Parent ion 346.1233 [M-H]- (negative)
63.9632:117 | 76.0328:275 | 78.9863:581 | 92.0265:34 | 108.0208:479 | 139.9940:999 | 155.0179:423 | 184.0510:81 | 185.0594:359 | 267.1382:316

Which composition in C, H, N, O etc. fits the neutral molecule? C17H21N3O3S. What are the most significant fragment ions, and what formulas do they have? 267.1382 C16H17N3O-; 155.0179 C7H7O2S-; 108.0208 C4H2N3O-; 78.9863 CH3O2S-; 76.0328 C6H4-. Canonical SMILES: CS(=O)(=O)c1ccc(C(=O)Nc2ccnn2C2CCCCC2)cc1. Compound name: N-(1-cyclohexyl-1H-pyrazol-5-yl)-4-methanesulfonylbenzamide. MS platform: Bruker timsTOF Pro 2. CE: 60 eV. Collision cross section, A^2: 188.8.
